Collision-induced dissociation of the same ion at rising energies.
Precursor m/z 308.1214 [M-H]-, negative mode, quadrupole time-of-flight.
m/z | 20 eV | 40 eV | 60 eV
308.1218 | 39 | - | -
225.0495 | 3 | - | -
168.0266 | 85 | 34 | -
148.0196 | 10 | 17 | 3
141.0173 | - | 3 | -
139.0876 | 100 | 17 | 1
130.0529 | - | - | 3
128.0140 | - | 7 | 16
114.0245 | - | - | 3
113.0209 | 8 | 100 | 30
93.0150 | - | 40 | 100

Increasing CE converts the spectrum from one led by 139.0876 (C7H11N2O-) to one led by 93.0150 (C6H2F-).
1. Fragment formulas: 168.0266 C8H4F2NO-, 139.0876 C7H11N2O-, 128.0140 C8H2NO-, 113.0209 C6H3F2-, 93.0150 C6H2F-
2. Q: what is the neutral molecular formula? C15H17F2N3O2
3. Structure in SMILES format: O=C1CN(C(=O)NCc2cc(F)ccc2F)CN1CC1CC1
